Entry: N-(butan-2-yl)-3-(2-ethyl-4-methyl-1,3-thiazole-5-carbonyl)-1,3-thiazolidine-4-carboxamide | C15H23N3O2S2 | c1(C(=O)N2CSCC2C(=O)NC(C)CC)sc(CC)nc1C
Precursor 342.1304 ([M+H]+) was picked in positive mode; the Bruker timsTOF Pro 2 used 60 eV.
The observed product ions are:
**LARGE, > 30 %** 70.9955 [C3H3S+] 126.0376 [C6H8NS+] 127.0450 [C6H9NS+] 154.0326 [C7H8NOS+]
**MEDIUM, 5–30 %** 73.0114 [C3H5S+] 88.0222 [C3H6NS+] 113.0299 [C5H7NS+] 128.0529 [C6H10NS+] 172.0429 [C7H10NO2S+] 195.0595 [C9H11N2OS+]
**SMALL, ≤ 5 %** 85.0114 [C4H5S+] 140.0532 [C7H10NS+]
CCS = 182.2
